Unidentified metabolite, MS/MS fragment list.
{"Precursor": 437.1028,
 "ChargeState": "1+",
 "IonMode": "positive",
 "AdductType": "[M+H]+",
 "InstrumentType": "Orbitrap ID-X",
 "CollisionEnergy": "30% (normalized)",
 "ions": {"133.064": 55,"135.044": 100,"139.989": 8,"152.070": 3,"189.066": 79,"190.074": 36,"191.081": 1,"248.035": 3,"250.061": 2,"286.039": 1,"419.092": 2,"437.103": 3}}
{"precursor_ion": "C22H18ClN4O4+", "formula": "C22H17ClN4O4", "groups": "amide; methoxy; benzene ring; pyridine; aryl chloride", "smiles": "COc1ccc(-c2nnc(COc3ccc(NC(=O)c4cccnc4Cl)cc3)o2)cc1", "name": "2-CHLORO-N-(4-{[5-(4-METHOXYPHENYL)-1,3,4-OXADIAZOL-2-YL]METHOXY}PHENYL)PYRIDINE-3-CARBOXAMIDE"}
